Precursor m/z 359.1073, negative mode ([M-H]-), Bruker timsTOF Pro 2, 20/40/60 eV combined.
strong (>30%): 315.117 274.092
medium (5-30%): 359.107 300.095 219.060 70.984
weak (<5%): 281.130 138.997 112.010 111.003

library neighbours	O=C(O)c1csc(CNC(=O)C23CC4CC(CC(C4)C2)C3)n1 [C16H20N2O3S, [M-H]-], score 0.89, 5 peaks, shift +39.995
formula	C18H20N2O4S
rdbe	10
groups	carboxylic acid, amide, methoxy, benzene ring, thiazole
smiles	COc1cccc(C2(C(=O)NCc3nc(C(=O)O)cs3)CCCC2)c1
